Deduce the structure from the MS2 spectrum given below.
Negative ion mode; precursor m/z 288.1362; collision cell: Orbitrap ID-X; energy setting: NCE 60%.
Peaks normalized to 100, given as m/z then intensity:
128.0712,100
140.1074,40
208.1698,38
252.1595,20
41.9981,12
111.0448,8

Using [M+Cl]-, the arithmetic 288.1362 - 34.9694 gives 253.1668 Da for M.
Candidate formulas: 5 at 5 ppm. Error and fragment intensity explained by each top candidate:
C8H24N5O2P +0.1 ppm, 0%
C12H25F2NS -3.1 ppm, 9%
C14H23NO3 -3.9 ppm, 100%
Since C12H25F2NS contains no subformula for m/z 128.0712, and C14H23NO3 yields C6H10NO2-, the latter is preferred.
Most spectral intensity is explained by C14H23NO3; it sits at -3.9 ppm with RDBE 4.
Explained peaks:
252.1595 C14H22NO3-, loss of hydrogen chloride (ClH)
208.1698 C13H22NO-, loss of CHClO2
140.1074 C8H14NO-, loss of C6H9ClO2
128.0712 C6H10NO2-, loss of C8H13ClO
111.0448 C6H7O2-, loss of C8H16ClNO
41.9981 CNO-, loss of C13H23ClO2; cyanate
ID: O=C(O)C1CCC(NC(=O)C2CCCCCC2)C1  FORMULA: C14H23NO3
